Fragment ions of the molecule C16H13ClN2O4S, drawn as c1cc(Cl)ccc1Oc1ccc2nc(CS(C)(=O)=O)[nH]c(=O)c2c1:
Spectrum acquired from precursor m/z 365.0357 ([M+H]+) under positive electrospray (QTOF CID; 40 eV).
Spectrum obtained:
286.051[1.00]; 175.052[0.10]; 285.043[0.09]; 256.016[0.05]; 258.032[0.05]; 218.035[0.03]; 223.086[0.02]
